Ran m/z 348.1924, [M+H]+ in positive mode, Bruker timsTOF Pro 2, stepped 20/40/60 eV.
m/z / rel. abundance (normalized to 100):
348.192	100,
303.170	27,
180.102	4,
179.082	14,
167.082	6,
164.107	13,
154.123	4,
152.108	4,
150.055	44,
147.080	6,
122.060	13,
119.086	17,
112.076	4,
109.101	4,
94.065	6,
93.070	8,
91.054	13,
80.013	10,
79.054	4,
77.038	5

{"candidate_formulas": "C18H25N3O4 (+1.8 ppm), C15H29ClF3NO2 (+3.5 ppm), C17H28F2NO2P (+7.3 ppm); 34 CHNOPSFCl formulas within 10 ppm", "formula": "C18H25N3O4", "precursor_ion": "C18H26N3O4+", "fragments": "303.170 C17H23N2O3+; 179.082 C9H11N2O2+; 164.107 C10H14NO+; 150.055 C8H8NO2+; 122.060 C7H8NO+; 119.086 C9H11+; 91.054 C7H7+; 80.013 C4H2NO+", "neutral_losses": "CH3NO (formamide (or NH3 + CO)) to 303.170", "groups": "amide; piperidine", "smiles": "NC(=O)C1CCC(C2CCN(C(=O)c3onc4c3CCCC4)CC2)O1"}
